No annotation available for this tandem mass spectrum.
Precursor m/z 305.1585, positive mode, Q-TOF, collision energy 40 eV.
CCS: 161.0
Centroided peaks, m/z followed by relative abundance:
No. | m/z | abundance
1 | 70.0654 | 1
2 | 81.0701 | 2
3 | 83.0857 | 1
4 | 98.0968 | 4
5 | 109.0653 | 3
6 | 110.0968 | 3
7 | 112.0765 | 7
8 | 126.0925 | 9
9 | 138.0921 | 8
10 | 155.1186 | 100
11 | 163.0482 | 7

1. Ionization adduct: [M+H]+
2. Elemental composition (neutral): C13H19F3N4O
3. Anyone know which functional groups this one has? amide; tertiary amine; piperidine; imidazole; trifluoromethyl
4. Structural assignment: CC1CCC(C(N)=O)CN1Cc1nccn1CC(F)(F)F
